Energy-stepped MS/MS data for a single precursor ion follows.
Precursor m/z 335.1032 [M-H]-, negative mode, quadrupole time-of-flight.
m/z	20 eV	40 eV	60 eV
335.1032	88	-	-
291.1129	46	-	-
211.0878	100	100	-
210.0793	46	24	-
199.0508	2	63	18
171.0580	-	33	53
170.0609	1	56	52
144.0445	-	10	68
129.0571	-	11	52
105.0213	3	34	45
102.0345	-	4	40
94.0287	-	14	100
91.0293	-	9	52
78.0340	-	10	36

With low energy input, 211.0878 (C13H11N2O-) is the prominent product ion; with high energy input, 94.0287 (C5H4NO-) is.
1. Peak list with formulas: 291.1129 C18H15N2O2-; 211.0878 C13H11N2O-; 199.0508 C11H7N2O2-; 171.0580 C10H7N2O-; 144.0445 C9H6NO-; 102.0345 C7H4N-; 94.0287 C5H4NO-; 78.0340 C5H4N-
2. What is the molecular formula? C19H16N2O4
3. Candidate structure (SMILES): O=C(O)c1cccc(C(=O)N(Cc2ccccc2)Cc2ccco2)n1
